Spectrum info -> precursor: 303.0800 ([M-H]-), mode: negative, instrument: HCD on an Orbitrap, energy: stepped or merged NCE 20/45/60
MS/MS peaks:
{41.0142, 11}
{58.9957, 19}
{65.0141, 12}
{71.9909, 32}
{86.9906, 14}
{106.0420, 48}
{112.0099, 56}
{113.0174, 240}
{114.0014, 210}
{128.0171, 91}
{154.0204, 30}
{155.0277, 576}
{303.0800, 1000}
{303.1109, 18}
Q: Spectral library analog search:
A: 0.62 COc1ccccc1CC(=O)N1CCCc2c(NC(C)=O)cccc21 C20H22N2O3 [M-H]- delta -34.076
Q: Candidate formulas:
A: C17H17ClO3 (+2.2 ppm), C15H19ClF2S (+2.9 ppm), C15H16N2O3S (-2.9 ppm), C15H13F5O (-4.5 ppm); 29 CHNOPSFCl formulas within 5 ppm
Q: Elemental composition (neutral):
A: C15H16N2O3S
Q: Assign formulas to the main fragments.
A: 155.0277 C6H7N2OS-; 128.0171 C5H6NOS-; 113.0174 C4H5N2S-; 112.0099 C4H4N2S-; 106.0420 C7H6O-
Q: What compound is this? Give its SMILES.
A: COc1ccc(CC(=O)Nc2nc(C)c(C(C)=O)s2)cc1
